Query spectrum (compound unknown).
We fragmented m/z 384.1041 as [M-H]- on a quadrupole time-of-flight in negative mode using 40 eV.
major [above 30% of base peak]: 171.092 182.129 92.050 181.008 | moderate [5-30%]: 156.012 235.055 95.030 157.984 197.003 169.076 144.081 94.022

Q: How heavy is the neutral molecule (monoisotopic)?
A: 385.1108
Q: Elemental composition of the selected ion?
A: C16H19FN3O5S-
Q: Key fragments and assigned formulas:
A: 182.129 C9H16N3O-; 156.012 C6H6NO2S-; 92.050 C6H6N-
Q: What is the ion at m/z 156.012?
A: C6H6NO2S-
Q: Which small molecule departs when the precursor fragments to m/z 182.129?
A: C7H3FO4S
Q: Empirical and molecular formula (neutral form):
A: C16H20FN3O5S
Q: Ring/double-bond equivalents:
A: 8
Q: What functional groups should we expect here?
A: carboxylic acid; sulfonamide; urea; benzene ring; piperidine; aryl fluoride
Q: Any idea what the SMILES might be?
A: CC(C)N1C(=O)NC2CN(S(=O)(=O)c3ccc(C(=O)O)cc3F)CCC21
